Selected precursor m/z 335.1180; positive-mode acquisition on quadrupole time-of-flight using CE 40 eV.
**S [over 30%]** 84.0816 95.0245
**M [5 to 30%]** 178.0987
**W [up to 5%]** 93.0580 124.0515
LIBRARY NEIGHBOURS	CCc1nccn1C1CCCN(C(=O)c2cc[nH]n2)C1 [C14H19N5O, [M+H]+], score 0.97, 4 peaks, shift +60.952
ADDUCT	[M+H]+
FORMULA	C15H18N4O3S
FRAGMENTS	178.0987 C9H12N3O+; 95.0245 C4H3N2O+; 84.0816 C5H10N+
DIAGNOSTIC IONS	84.0816 = tetrahydropyridinium (piperidine type)
RDBE	9
SMILES	O=C(c1cc[nH]n1)N1CCCC(S(=O)(=O)Nc2ccccc2)C1
